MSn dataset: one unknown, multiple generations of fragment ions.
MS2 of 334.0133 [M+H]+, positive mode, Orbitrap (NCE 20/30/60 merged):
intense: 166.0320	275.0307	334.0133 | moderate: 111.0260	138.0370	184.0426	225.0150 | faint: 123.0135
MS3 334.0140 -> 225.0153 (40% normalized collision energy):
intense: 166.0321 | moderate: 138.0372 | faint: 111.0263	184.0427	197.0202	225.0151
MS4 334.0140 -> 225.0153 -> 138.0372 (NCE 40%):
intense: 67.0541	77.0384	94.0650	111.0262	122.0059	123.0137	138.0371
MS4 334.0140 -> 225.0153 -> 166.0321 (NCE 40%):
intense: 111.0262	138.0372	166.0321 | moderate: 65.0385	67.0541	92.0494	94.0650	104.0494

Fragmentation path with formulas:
C14H12N3OS3+ -(C5H3NS)-> C9H9N2OS2+ -(CHNS)-> C8H8NOS+
{"formula": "C14H11N3OS3", "smiles": "Cc1sc2nc3n(c(=O)c2c1C)N=C(c1cccs1)CS3"}
